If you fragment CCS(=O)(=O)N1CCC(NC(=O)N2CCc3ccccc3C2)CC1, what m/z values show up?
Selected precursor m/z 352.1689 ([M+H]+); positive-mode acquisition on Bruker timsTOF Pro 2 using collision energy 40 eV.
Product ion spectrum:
# Large, 30-100%
142.066, 160.077
# Medium, 5-30%
115.055, 117.071, 134.098
# Small, 0-5%
84.081, 105.071, 116.054, 140.052, 176.075
Collision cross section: 180.5
